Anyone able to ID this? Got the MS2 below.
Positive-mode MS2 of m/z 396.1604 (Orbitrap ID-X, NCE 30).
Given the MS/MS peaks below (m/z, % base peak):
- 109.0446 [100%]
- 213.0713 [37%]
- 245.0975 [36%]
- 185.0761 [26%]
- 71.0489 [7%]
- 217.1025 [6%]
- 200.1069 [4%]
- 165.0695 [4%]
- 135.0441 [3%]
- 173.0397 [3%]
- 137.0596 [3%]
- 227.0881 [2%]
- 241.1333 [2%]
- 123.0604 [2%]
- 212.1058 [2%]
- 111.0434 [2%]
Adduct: [M+H]+
Formula: C23H22FNO4
Smiles: COc1cccc(CNCc2ccc(C(=O)O)cc2)c1OCc1ccccc1F
